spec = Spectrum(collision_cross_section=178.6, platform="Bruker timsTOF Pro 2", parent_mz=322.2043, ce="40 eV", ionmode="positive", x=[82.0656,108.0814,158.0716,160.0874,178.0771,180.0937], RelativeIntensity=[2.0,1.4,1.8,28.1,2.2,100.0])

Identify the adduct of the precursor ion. [M+H]+. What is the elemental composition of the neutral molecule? C16H24FN5O. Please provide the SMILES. CN(CC(=O)NCC1CC1)CC1CC(F)CN1c1ccncn1.
